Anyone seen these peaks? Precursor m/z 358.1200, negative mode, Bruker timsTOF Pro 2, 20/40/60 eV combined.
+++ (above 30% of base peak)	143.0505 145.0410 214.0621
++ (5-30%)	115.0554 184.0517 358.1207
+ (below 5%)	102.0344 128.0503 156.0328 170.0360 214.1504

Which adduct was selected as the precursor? [M-H]-
Neutral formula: C21H17N3O3
Can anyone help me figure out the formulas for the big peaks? 214.0621 C11H8N3O2-; 184.0517 C10H6N3O-; 170.0360 C9H4N3O-; 145.0410 C8H5N2O-; 143.0505 C10H7O-; 115.0554 C9H7-
Elucidated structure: O=C(NCCOc1ccc2ccccc2c1)c1n[nH]c(=O)c2ccccc12
Name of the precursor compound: N-[2-(naphthalen-2-yloxy)ethyl]-4-oxo-3,4-dihydrophthalazine-1-carboxamide
